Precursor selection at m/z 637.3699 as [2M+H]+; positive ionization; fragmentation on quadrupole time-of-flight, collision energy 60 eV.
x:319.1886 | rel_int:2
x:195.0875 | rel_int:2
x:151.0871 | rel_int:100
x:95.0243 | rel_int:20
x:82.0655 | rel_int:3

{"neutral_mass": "318.1804", "formula": "C15H22N6O2", "fragments": "151.0871 C8H11N2O+; 95.0243 C4H3N2O+; 82.0655 C5H8N+", "groups": "amide; alcohol; pyrrolidine; pyrazole", "smiles": "CC(C)Cn1cc(C(=O)N2CCC(O)(Cn3ccnn3)C2)cn1"}
